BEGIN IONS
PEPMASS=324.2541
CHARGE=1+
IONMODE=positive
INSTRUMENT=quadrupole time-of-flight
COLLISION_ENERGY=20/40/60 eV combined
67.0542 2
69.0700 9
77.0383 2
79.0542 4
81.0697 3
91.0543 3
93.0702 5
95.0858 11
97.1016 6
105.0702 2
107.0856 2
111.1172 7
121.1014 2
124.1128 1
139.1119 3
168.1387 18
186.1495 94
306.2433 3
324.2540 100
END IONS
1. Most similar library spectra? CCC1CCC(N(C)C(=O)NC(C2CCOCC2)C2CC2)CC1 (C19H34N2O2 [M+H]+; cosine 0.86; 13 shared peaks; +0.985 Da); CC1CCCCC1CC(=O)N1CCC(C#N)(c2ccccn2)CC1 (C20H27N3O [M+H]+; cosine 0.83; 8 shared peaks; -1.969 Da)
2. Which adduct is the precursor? [M+H]+
3. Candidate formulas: C16H34FNO4 (-1.1 ppm), C19H33NO3 (+2.4 ppm), C17H30FN5 (-5.3 ppm), C13H34N5O2P (+5.6 ppm); 10 CHNOPSFCl formulas within 10 ppm
4. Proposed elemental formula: C19H33NO3
5. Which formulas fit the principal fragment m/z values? 186.1495 C10H20NO2+; 168.1387 C10H18NO+; 111.1172 C8H15+; 97.1016 C7H13+; 95.0858 C7H11+; 93.0702 C7H9+; 79.0542 C6H7+; 69.0700 C5H9+
6. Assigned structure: CC1CCCCC1CC(=O)N1CC2(CCOCC2)CCC1CO
